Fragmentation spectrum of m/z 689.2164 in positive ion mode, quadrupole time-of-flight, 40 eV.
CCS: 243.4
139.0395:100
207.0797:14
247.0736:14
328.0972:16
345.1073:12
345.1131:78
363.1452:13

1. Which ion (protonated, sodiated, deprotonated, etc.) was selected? [2M+H]+
2. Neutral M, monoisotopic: 344.1042
3. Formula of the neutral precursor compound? C14H20N2O6S
4. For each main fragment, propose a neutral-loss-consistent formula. 207.0797 C7H15N2O3S+, 139.0395 C7H7O3+
5. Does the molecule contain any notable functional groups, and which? carboxylic acid, amide, sulfonamide, pyrrolidine, furan
6. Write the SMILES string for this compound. C(=O)(C1CCCN1S(C)(=O)=O)N(C)Cc1cc(C(=O)O)c(C)o1
